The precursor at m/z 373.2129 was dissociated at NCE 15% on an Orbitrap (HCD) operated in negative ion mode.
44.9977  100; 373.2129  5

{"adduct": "[M+HCOO]-", "candidate_formulas": "C10H26F2N8O2 (+0.1 ppm), C20H28N2O2 (-1.2 ppm), C15H29ClN6 (+1.4 ppm), C12H30ClFN6O (-2.0 ppm), C13H25FN8O (+3.5 ppm); 11 CHNOPSFCl formulas within 5 ppm", "formula": "C20H28N2O2", "smiles": "CC1(C)CC(NC(=O)NC2CCOC(C3CC3)C2)c2ccccc21"}
